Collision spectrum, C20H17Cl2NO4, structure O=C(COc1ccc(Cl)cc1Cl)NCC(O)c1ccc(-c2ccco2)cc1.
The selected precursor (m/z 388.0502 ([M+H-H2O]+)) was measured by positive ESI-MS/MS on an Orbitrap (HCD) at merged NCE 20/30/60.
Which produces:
{"m_z": [227.0939,169.0647,388.0492,183.0805,186.0912,165.0704,174.9715,141.0703],
 "rel_int": [100,82,78,70,61,52,46,43],
 "label": ["C14H13NO2+","C12H9O+","","","C12H12NO+","","C7H5Cl2O+","C11H9+"]}
